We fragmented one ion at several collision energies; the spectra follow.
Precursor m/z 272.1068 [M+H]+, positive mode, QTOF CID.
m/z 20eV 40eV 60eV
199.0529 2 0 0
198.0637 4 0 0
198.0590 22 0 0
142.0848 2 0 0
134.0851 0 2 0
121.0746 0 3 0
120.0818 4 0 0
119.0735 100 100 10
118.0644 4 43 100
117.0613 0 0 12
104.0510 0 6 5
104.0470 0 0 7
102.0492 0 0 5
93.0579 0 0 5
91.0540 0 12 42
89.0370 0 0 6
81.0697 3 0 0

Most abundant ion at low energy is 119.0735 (C8H9N+); at high energy it is 118.0644 (C8H8N+).
Fragment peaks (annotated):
198.0590 C9H12NO2S+, 119.0735 C8H9N+, 118.0644 C8H8N+, 91.0540 C7H7+
Anyone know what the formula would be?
C11H17N3O3S
Tentative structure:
CNC(=O)NC(C)c1ccccc1NS(C)(=O)=O
